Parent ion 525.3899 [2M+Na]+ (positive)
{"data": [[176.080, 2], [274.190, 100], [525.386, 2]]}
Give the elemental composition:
C14H25N3O
For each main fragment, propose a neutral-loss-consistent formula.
274.190 C14H25N3NaO+
Structure, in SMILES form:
CC(C)n1ccc(C(=O)NC(C)(C)C(C)(C)C)n1
Compound:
1-(propan-2-yl)-N-(2,3,3-trimethylbutan-2-yl)-1H-pyrazole-3-carboxamide
MS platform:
Bruker timsTOF Pro 2
Energy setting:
stepped 20/40/60 eV
Collision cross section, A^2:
239.7
